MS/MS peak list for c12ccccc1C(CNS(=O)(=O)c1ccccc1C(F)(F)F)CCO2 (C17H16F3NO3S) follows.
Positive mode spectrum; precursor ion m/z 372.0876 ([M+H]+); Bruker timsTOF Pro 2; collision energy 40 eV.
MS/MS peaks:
147.0801/100%; 229.0476/16%; 119.0871/14%; 149.0366/13%; 109.0449/9%; 91.0546/9%; 98.9862/9%; 267.0000/7%; 132.0581/7%; 144.0596/7%; 119.0507/7%; 148.0793/6%; 168.0830/6%; 145.0471/5%; 143.0493/4%; 146.0814/3%; 129.0726/3%
